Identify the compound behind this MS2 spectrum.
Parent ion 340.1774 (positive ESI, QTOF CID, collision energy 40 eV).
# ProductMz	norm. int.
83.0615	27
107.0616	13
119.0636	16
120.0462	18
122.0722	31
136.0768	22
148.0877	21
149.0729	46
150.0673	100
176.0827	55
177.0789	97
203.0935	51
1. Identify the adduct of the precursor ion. [M+H]+
2. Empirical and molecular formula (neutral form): C18H21N5O2
3. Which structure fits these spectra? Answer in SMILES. O(CC)c1ccccc1N1CCN(c2ncnc3onc(C)c23)CC1
